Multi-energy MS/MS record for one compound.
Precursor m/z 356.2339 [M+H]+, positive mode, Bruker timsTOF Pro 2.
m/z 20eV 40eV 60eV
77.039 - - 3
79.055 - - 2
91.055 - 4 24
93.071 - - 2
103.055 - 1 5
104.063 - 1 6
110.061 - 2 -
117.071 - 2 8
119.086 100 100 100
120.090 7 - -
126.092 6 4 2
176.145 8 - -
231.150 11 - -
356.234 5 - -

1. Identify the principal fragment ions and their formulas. 231.150 C14H19N2O+; 119.086 C9H11+; 91.055 C7H7+
2. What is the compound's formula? C21H29N3O2
3. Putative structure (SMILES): CCc1noc(CC)c1CNC(=O)N(Cc1ccc(C)c(C)c1)C1CC1
